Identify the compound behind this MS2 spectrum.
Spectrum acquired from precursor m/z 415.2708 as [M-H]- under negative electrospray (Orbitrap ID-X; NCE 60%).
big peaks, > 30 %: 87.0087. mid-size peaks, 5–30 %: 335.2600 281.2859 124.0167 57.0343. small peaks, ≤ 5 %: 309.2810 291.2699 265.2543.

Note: [M-H]- assumed; M = 415.2708 + 1.0073 = 416.2781 Da.
For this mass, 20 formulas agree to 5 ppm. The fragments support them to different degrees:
C23H36N4O3 -1.6 ppm, 88%
C22H40O7 +1.6 ppm, 100%
C23H41FO3S +4.9 ppm, 100%
Tied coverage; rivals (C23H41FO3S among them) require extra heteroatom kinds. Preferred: C22H40O7, +1.6 ppm, RDBE 3.
So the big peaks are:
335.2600 C21H35O3-, loss of CH4O4
309.2810 C20H37O2-, loss of C2H2O5
281.2859 C19H37O-, loss of C3H2O6
124.0167 C6H4O3-, loss of C16H35O4
87.0087 C3H3O3-, loss of C19H36O4
57.0343 C3H5O-, loss of C19H34O6
The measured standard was Agaric acid (C22H40O7), SMILES CCCCCCCCCCCCCCCCC(C(=O)O)C(O)(CC(=O)O)C(=O)O.
